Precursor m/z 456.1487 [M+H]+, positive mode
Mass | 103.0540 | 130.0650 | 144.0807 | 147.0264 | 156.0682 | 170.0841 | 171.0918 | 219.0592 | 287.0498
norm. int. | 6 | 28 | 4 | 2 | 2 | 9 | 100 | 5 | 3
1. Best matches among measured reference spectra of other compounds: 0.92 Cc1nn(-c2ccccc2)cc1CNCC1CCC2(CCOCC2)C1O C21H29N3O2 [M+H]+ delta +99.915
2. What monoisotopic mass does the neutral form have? 455.1416
3. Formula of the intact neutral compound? C25H21N5O2S
4. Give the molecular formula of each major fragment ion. 171.0918 C11H11N2+, 170.0841 C11H10N2+
5. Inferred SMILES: n12cc(Cc3ccccc3)sc1ncc(C(=O)NC(c1ccccc1)c1nccn1C)c2=O
6. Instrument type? Orbitrap ID-X
7. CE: NCE 60
